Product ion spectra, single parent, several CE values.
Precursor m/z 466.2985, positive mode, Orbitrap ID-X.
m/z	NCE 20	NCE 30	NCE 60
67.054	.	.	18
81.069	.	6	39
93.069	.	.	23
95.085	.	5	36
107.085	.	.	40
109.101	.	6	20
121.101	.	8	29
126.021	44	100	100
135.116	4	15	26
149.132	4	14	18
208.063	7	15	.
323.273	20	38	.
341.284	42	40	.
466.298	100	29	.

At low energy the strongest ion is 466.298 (C26H44NO4S+), but at high energy 126.021 (C2H8NO3S+) outgrows it.
What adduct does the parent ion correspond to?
[M+H-H2O]+
Label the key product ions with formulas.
341.284 C24H37O+, 323.273 C24H35+, 208.063 C7H14NO4S+, 149.132 C11H17+, 135.116 C10H15+, 126.021 C2H8NO3S+, 121.101 C9H13+, 109.101 C8H13+
Elemental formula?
C26H45NO5S
From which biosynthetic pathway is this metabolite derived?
Terpenoids > Steroids
Identified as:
Taurolithocholic acid
Report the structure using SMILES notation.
CC(CCC(=O)NCCS(=O)(=O)O)C1CCC2C3CCC4CC(O)CCC4(C)C3CCC12C
Genus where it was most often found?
Homo
